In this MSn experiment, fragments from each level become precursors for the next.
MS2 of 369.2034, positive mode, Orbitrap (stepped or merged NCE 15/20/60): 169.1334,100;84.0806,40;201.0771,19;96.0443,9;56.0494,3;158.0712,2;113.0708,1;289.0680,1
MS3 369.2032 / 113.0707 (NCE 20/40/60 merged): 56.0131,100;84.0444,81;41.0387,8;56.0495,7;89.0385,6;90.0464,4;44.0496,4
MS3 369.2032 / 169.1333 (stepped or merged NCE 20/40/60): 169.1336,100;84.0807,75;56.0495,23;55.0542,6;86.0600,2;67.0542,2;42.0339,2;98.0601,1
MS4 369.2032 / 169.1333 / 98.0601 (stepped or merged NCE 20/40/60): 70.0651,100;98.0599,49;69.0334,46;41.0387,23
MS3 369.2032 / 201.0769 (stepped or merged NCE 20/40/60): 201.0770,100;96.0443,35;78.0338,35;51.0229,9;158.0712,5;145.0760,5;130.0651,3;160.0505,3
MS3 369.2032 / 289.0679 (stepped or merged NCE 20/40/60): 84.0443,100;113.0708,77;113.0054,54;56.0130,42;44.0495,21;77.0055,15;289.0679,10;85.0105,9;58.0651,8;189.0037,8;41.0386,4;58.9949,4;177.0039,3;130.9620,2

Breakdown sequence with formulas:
C19H25N6O2+, minus C14H16N4O gives C5H9N2O+
C19H25N6O2+, minus C10H8N4O gives C9H17N2O+, minus C4H9N gives C5H8NO+
C19H25N6O2+, minus C9H16N2O gives C10H9N4O+
Adduct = [M+H]+
Formula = C19H24N6O2
Smiles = Cc1cc(NC(=O)N2CCCC(N3CCCC3=O)C2)n(-c2ccccn2)n1
